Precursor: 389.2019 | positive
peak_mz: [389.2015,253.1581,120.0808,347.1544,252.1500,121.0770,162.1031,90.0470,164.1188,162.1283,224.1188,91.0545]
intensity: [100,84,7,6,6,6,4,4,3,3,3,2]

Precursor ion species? [M+H]+. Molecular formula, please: C20H28N4O2S. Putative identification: N-methyl-4-{[(2-methyl-5,6,7,8-tetrahydroquinazolin-4-yl)amino]methyl}-N-(propan-2-yl)benzene-1-sulfonamide. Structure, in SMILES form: Cc1nc2c(c(NCc3ccc(S(=O)(=O)N(C)C(C)C)cc3)n1)CCCC2. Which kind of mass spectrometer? Bruker timsTOF Pro 2. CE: 20/40/60 eV combined. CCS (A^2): 207.7.
